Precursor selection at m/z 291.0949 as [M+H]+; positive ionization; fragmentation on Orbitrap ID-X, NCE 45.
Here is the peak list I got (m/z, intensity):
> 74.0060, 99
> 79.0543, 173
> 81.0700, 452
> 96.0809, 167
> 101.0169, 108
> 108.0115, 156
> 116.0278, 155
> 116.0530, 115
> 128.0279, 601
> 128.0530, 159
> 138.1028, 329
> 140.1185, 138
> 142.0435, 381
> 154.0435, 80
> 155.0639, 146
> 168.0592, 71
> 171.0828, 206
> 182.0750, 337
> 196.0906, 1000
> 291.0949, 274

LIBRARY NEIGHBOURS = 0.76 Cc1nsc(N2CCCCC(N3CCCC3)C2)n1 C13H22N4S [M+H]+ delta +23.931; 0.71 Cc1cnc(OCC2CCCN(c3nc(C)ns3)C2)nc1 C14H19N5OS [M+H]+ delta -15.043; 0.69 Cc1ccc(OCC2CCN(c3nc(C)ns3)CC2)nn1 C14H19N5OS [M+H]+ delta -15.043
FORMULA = C10H18N4O2S2
PRECURSOR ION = C10H19N4O2S2+
FRAGMENTS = 196.0906 C9H14N3S+, 128.0279 C4H6N3S+, 81.0700 C6H9+
SMILES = Cc1nsc(N2CCCCC2CNS(C)(=O)=O)n1
